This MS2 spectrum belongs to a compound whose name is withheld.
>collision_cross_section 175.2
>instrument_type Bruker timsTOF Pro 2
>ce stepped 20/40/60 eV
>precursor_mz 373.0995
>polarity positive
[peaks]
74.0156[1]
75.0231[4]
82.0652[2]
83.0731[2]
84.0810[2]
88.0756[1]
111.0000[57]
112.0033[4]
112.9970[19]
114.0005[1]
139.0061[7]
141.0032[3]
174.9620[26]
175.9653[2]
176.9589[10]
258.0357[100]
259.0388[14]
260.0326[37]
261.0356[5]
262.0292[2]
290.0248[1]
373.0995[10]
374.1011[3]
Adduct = [M+H]+
Formula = C16H21ClN2O4S
Smiles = O=C(C1CCCCN1S(=O)(=O)c1ccccc1Cl)N1CCOCC1
